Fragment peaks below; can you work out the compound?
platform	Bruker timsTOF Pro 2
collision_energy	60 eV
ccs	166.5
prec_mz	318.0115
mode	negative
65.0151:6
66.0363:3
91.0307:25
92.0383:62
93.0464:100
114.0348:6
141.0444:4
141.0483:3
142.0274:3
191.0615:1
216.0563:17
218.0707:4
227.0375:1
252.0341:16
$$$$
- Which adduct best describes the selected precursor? [M-H]-
- What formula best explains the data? C14H10ClN3O2S
- Groups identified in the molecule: aniline nitrogen; sulfonamide; benzene ring; pyridine; aryl chloride
- SMILES: O=S(=O)(Nc1ccncc1)c1ccc(Cl)c2ncccc12
- Which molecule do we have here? 8-chloro-N-(pyridin-4-yl)quinoline-5-sulfonamide
